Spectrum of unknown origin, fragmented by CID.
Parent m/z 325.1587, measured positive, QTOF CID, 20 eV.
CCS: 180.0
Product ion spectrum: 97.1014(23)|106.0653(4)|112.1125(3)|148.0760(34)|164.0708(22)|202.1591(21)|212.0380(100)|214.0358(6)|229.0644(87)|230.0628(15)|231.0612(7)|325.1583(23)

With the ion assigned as [M+H]+, the free molecule has mass 325.1587 - 1.0073 = 324.1514.
For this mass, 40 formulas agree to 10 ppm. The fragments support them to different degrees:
C14H18F2N6O +1.3 ppm, 85%
C16H24N2O3S +2.0 ppm, 91%
C10H25N6O2PS +5.2 ppm, 81%
Selected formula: C16H24N2O3S (error +2.0 ppm, RDBE 6).
Reading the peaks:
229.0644 C9H13N2O3S+, loss of C7H12
212.0380 C9H10NO3S+, loss of C7H15N
148.0760 C9H10NO+, loss of C7H15NO2S
106.0653 C7H8N+, loss of C9H17NO3S
97.1014 C7H13+, loss of C9H12N2O3S
Fragment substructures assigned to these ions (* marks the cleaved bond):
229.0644 *NS(=O)(=O)c1ccc(CNC(C)=O)cc1
212.0380 *S(=O)(=O)c1ccc(CNC(C)=O)cc1
148.0760 *c1ccc(CNC(C)=O)cc1
106.0653 *NCc1ccc(*)cc1
Our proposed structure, CC(=O)NCc1ccc(S(=O)(=O)NCC2CCCCC2)cc1, matches the formula C16H24N2O3S.
